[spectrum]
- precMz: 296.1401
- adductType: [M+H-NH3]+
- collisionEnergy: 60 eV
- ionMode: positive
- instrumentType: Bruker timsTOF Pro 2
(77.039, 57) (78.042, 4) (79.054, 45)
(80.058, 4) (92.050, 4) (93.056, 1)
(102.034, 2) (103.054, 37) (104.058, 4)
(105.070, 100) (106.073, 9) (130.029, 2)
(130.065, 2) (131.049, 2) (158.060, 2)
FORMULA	C17H20N4O2
SMILES	Cc1cccc(CN(CC(=O)NC(N)=O)Cc2ccccn2)c1
NAME	(2-{[(3-methylphenyl)methyl][(pyridin-2-yl)methyl]amino}acetyl)urea
